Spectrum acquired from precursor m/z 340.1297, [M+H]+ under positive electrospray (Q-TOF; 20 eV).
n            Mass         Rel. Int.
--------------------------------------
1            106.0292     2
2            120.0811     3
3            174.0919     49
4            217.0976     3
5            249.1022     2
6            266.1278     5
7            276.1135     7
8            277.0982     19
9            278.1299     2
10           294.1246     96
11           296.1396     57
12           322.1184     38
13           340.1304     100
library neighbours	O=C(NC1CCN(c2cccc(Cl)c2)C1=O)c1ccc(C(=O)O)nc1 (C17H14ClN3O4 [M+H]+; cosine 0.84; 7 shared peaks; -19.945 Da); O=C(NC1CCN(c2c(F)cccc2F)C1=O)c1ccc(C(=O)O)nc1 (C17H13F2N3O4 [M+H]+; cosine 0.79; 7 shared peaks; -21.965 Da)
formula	C18H17N3O4
fragments	322.1184 C18H16N3O3+, 296.1396 C17H18N3O2+, 294.1246 C17H16N3O2+, 277.0982 C17H13N2O2+, 276.1135 C17H14N3O+, 266.1278 C16H16N3O+, 217.0976 C12H13N2O2+, 174.0919 C11H12NO+
name	5-[(5-methyl-2-oxo-1-phenylpyrrolidin-3-yl)carbamoyl]pyridine-2-carboxylic acid
smiles	CC1CC(NC(=O)c2ccc(C(=O)O)nc2)C(=O)N1c1ccccc1
